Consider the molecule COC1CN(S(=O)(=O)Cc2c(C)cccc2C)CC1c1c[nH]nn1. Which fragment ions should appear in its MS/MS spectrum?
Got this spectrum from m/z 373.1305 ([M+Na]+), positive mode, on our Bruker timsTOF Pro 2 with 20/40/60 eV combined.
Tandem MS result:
<mz_array>373.131 309.167 191.091 189.076 148.049 119.086 117.070 104.064 91.055</mz_array>
<intensity_array>1.000 0.513 0.091 0.036 0.076 0.658 0.046 0.022 0.101</intensity_array>
<assignment>"C16H22N4NaO3S+" "" "C7H12N4NaO+" "C7H10N4NaO+" "C5H7N3NaO+" "C9H11+" "C9H9+" "C8H8+" "C7H7+"</assignment>
CCS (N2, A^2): 182.9
